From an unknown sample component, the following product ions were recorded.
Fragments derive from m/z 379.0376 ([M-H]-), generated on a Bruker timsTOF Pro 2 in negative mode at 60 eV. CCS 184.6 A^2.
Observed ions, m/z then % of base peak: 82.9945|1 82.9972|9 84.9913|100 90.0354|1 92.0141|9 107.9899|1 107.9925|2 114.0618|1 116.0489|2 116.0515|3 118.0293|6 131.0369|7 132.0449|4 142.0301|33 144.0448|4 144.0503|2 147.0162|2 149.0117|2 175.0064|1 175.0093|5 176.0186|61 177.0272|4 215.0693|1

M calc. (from [M-H]-): 379.0376 + 1.0073 = 380.0449 Da
Accurate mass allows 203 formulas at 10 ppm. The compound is C17H11F3N2O3S (+1.7 ppm, 12 rings plus double bonds).
With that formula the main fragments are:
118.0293 C7H4NO-, loss of C10H6F3NO2S
92.0141 C5H2NO-, loss of C12H8F3NO2S
84.9913 CF3O-, loss of C16H10N2O2S
Best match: O=C(Nc1cccc(OC(F)(F)F)c1)c1ccc(-c2cccs2)[nH]c1=O [C17H11F3N2O3S]
